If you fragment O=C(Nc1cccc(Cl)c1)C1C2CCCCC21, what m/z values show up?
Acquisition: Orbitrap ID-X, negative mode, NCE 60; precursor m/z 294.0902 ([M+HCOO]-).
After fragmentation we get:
strong, over 30%: m/z 44.998, 126.011 [C6H5ClN-]
medium, 5 to 30%: m/z 248.084 [C14H15ClNO-]
